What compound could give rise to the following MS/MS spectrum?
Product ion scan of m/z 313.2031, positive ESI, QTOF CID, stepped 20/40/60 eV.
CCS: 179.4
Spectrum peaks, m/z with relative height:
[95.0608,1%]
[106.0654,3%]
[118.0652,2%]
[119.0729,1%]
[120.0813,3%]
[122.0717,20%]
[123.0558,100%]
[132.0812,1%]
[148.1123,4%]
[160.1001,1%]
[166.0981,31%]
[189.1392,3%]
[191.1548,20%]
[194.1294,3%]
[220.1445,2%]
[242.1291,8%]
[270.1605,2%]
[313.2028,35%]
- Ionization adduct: [M+H]+
- What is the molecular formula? C18H24N4O
- SMILES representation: CCC1CN(c2ccccc2)CCN1C(=O)c1n[nH]c(C)c1C
- Name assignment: 1-(4,5-dimethyl-1H-pyrazole-3-carbonyl)-2-ethyl-4-phenylpiperazine
